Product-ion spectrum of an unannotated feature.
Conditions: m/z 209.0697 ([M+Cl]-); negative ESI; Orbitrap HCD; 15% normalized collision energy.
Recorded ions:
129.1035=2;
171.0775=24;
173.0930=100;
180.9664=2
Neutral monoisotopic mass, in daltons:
174.1004
What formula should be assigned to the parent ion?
C7H14ClN2O3-
Determine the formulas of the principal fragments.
173.0930 C7H13N2O3-
Give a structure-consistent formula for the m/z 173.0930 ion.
C7H13N2O3-
Which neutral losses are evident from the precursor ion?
ClH (hydrogen chloride) to 173.0930
From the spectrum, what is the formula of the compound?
C7H14N2O3
RDBE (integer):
2
Superclass/class:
Organic acids and derivatives > Carboxylic acids and derivatives > Amino acids, peptides, and analogues
Functional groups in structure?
carboxylic acid; amide; primary amine
Write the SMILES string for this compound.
CC(C)C(NC(=O)CN)C(=O)O
So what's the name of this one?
Glycyl-L-valine
